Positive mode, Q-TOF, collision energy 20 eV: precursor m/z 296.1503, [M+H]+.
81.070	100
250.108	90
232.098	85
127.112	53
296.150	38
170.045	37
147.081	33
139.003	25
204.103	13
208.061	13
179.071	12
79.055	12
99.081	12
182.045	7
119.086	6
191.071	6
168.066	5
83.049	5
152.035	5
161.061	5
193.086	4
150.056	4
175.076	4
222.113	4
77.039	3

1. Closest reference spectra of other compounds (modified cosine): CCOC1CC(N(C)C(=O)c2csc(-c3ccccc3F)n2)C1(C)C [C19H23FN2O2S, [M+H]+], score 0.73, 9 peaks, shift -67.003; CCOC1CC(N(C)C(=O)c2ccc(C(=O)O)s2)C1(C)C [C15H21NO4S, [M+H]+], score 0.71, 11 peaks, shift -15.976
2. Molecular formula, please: C15H21NO5
3. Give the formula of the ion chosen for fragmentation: C15H22NO5+
4. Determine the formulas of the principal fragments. 250.108 C13H16NO4+; 232.098 C13H14NO3+; 208.061 C10H10NO4+; 204.103 C12H14NO2+; 170.045 C7H8NO4+; 139.003 C6H3O4+; 127.112 C8H15O+; 81.070 C6H9+
5. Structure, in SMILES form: CCOC1CC(N(C)C(=O)c2ccc(C(=O)O)o2)C1(C)C
